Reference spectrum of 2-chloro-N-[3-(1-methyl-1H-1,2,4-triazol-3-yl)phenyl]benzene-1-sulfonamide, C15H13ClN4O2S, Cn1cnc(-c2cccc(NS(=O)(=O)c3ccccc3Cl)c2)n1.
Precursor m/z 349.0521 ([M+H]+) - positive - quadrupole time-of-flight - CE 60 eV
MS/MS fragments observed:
s [30-100%] at m/z 147.079 173.083 [C9H9N4+].
m [5-30%] at m/z 146.072 [C8H8N3+] 174.090 119.061 118.053 120.068 105.045 106.053.
w [0-5%] at m/z 132.056 92.050 [C6H6N+].
